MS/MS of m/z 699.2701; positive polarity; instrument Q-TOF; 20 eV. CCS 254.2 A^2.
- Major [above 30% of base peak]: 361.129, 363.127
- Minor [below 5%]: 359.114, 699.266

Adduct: [2M+Na]+
Neutral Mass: 338.1397
Formula: C17H23ClN2O3
